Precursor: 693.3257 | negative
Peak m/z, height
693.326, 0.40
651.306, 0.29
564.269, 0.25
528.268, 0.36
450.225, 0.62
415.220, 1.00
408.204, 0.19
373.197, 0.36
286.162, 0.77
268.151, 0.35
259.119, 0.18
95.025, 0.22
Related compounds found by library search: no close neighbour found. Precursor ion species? [M-H]-. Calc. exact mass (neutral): 694.3351. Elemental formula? C33H43FN10O6. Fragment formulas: 564.269 C27H34N9O5-, 528.268 C24H34N9O5-, 408.204 C22H26N5O3-, 286.162 C10H20N7O3-, 95.025 C4H3N2O-. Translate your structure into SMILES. NC(=O)C(Cc1c[nH]c2ccccc12)NC(=O)CNC(=O)C(CCCN=C(N)N)NC(=O)C1CC(O)CN1C(=O)C(N)Cc1ccc(F)cc1. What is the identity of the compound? Nemifitide. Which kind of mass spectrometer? Orbitrap ID-X. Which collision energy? 30% (normalized).
